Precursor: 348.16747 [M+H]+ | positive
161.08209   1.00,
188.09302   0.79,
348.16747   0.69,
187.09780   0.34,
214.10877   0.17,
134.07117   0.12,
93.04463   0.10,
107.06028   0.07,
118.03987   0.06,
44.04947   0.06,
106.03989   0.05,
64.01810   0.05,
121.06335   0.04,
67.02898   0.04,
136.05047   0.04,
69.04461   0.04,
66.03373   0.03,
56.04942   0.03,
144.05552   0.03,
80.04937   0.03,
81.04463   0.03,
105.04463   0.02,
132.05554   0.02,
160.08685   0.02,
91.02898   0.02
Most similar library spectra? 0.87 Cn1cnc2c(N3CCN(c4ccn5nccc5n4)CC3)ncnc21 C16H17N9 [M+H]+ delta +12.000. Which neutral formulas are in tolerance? C9H27ClN7O3P (+0.1 ppm), C17H17N9 (-1.4 ppm), C16H21N5O4 (+2.4 ppm), C14H23F2N5OS (+3.0 ppm); 24 CHNOPSFCl formulas within 5 ppm. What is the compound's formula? C17H17N9. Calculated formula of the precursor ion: C17H18N9+. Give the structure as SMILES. c1cnn(-c2cc(N3CCN(c4nccn5nccc45)CC3)ncn2)c1. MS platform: Orbitrap ID-X, MSn scans merged into one pseudo-MS2. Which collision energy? merged NCE 20/40/45/60.
